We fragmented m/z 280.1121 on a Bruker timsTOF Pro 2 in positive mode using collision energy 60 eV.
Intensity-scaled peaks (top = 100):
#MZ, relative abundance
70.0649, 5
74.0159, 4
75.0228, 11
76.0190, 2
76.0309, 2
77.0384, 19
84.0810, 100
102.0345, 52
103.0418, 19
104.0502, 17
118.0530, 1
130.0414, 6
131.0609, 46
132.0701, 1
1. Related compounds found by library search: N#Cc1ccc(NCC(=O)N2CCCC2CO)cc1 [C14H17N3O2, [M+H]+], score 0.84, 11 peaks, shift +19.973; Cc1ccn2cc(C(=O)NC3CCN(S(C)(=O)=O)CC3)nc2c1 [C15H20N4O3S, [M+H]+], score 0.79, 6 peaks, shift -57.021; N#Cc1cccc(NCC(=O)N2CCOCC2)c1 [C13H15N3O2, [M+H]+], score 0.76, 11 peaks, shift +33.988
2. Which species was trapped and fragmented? [M+H]+
3. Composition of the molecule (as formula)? C13H17N3O2S
4. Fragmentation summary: 131.0609 C8H7N2+; 104.0502 C7H6N+; 103.0418 C7H5N+; 102.0345 C7H4N+; 84.0810 C5H10N+; 77.0384 C6H5+; 75.0228 C6H3+; 70.0649 C4H8N+
5. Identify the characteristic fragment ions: 84.0810 = tetrahydropyridinium (piperidine type), 77.0384 = phenyl
6. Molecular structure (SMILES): c1(N(C)S(=O)(=O)N2CCCCC2)cccc(C#N)c1
